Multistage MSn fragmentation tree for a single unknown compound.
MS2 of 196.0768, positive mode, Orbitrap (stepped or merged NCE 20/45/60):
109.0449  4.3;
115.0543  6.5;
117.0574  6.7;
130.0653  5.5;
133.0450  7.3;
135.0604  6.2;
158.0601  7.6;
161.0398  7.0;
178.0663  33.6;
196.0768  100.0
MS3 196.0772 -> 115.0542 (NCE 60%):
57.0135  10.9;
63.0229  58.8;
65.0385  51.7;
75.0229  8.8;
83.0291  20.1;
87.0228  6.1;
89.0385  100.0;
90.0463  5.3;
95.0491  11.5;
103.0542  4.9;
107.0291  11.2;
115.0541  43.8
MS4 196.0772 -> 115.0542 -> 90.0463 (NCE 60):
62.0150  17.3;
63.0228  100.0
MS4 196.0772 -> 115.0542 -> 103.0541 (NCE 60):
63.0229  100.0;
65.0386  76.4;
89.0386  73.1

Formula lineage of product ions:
C10H11FNO2+ -(CH4FNO2)-> C9H7+ -(C2H)-> C7H6+
C10H11FNO2+ -(CH4FNO2)-> C9H7+ -(C)-> C8H7+
Ion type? [M+H]+. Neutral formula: C10H10FNO2. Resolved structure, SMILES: O=C(O)c1ccc(F)c2c1CNCC2.
